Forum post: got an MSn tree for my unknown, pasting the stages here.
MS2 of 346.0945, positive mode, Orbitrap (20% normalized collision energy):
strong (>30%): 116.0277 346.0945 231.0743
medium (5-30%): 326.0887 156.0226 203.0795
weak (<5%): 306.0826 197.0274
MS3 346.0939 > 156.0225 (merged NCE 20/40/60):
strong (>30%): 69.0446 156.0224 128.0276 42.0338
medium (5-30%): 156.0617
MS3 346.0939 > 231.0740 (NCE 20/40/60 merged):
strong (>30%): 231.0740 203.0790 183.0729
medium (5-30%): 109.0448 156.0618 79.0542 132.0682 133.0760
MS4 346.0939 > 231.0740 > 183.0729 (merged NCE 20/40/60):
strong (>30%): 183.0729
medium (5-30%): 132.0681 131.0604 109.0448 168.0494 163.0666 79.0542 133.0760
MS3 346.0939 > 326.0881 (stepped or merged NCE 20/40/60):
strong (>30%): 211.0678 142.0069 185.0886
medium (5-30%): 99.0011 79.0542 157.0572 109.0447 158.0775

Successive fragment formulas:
C13H15F3N5OS+ -(C8H9F3N2)-> C5H6N3OS+
C13H15F3N5OS+ -(C3H5N3S)-> C10H10F3N2O+ -(CHFO)-> C9H9F2N2+
C13H15F3N5OS+ -(FH)-> C13H14F2N5OS+
Adduct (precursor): [M+H]+. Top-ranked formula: C13H14F3N5OS. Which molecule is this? N-(5-methyl-1,3,4-thiadiazol-2-yl)-2-[3-(trifluoromethyl)-4,5,6,7-tetrahydro-1H-indazol-1-yl]acetamide. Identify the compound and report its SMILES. Cc1nnc(NC(=O)Cn2nc(C(F)(F)F)c3c2CCCC3)s1.
